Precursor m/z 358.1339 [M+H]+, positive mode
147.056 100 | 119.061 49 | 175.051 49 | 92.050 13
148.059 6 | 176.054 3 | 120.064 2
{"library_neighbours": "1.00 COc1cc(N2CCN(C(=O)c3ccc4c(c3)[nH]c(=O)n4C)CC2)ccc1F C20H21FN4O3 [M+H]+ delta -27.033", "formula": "C17H19N5O2S", "fragments": "175.051 C9H7N2O2+; 147.056 C8H7N2O+; 119.061 C7H7N2+; 92.050 C6H6N+", "smiles": "Cn1c(=O)[nH]c2cc(C(=O)N3CCCN(c4nccs4)CC3)ccc21", "instrument": "Bruker timsTOF Pro 2", "collision_energy": "60 eV", "ccs": "183.2"}
